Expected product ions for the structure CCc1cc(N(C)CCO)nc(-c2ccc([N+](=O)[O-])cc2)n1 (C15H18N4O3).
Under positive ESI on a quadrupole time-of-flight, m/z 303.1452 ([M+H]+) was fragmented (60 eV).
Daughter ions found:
DOMINANT (30-100%) at m/z 104.0503 168.0689 183.0922 [C12H11N2+] 211.1109.
INTERMEDIATE (5-30%) at m/z 98.0612 103.0425 128.0504 157.0774 171.0926 182.0849 [C12H10N2+] 197.1036 198.1077 199.1158 200.1188 [C12H14N3+] 210.1037 [C13H12N3+] 213.1250 225.1268 226.1344 [C14H16N3+] 238.1343 [C15H16N3+] 257.1531 [C15H19N3O+].
